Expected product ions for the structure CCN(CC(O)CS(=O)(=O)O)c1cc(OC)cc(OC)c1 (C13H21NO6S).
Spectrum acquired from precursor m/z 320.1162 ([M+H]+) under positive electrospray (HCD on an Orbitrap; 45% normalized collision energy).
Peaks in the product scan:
153.0785 : 0.115 C8H11NO2+, 154.0864 : 0.069 C8H12NO2+, 160.0758 : 0.029 C10H10NO+, 161.0837 : 0.046 C10H11NO+, 166.0865 : 1.000 C9H12NO2+, 176.0708 : 0.040 C10H10NO2+, 177.0788 : 0.075 C10H11NO2+, 178.0866 : 0.100 C10H12NO2+, 180.1024 : 0.044 C10H14NO2+, 181.1101 : 0.325 C10H15NO2+, 182.1178 : 0.083 C10H16NO2+, 190.0866 : 0.091 C11H12NO2+, 191.0946 : 0.038 C11H13NO2+, 192.1022 : 0.312 C11H14NO2+, 194.1180 : 0.096 C11H16NO2+, 204.1019 : 0.034 C12H14NO2+, 206.1180 : 0.040 C12H16NO2+, 220.1337 : 0.113 C13H18NO2+, 292.0857 : 0.104 C11H18NO6S+
